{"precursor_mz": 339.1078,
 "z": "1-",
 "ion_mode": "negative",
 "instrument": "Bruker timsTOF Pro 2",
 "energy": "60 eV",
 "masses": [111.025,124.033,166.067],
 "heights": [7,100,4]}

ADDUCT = [M-H]-
CANDIDATE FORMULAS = C15H15F3N4O2 (+1.1 ppm), C12H16F4N4O3 (-2.3 ppm), C14H17FN4O5 (-9.5 ppm); 77 CHNOPSFCl formulas within 10 ppm
FORMULA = C15H15F3N4O2
FRAGMENTS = 166.067 C9H9FNO-; 111.025 C6H4FO-
NAME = N-[5-(difluoromethyl)-1-methyl-1H-pyrazol-4-yl]-6-fluoro-2,3,4,5-tetrahydro-1,4-benzoxazepine-4-carboxamide
SMILES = Cn1ncc(NC(=O)N2CCOc3cccc(F)c3C2)c1C(F)F
